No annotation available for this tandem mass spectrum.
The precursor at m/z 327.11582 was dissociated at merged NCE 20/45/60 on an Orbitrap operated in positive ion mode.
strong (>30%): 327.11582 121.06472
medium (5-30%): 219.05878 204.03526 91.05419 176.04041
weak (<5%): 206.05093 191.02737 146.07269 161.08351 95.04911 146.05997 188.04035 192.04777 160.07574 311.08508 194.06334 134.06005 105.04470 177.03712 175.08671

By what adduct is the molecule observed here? [M+H]+. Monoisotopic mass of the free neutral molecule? 326.1089. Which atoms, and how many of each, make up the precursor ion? C18H19N2O2S+. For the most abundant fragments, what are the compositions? 219.05878 C11H11N2OS+, 206.05093 C10H10N2OS+, 204.03526 C10H8N2OS+, 191.02737 C9H7N2OS+, 176.04041 C9H8N2S+, 121.06472 C8H9O+, 91.05419 C7H7+. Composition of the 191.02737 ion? C9H7N2OS+. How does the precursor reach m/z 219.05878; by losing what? C7H8O. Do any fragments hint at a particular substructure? 91.05419 = benzyl/tropylium. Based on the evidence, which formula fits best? C18H18N2O2S. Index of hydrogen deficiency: 11. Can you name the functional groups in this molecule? methoxy, aniline nitrogen, benzene ring, thiazole. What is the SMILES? O(C)c1ccc(Nc2nc(Cc3cccc(OC)c3)cs2)cc1.
